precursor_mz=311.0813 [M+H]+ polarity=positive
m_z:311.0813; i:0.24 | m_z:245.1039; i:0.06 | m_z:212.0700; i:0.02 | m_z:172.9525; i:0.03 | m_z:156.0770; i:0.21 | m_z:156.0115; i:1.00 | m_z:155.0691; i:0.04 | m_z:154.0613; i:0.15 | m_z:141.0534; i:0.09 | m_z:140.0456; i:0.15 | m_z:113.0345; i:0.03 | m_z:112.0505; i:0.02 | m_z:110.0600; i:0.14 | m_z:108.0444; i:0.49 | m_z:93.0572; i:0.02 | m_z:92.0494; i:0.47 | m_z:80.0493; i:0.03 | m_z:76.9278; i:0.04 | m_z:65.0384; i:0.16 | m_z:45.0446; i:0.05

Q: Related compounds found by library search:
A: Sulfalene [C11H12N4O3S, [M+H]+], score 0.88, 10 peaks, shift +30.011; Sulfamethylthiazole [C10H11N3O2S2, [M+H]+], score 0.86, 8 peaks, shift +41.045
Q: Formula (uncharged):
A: C12H14N4O4S
Q: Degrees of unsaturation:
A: 8
Q: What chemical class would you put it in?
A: Benzenesulfonamides
Q: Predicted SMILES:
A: COc1ncnc(NS(=O)(=O)c2ccc(N)cc2)c1OC
Q: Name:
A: Sulfadoxine
Q: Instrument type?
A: Orbitrap ID-X
Q: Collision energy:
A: NCE 20/30/60 merged
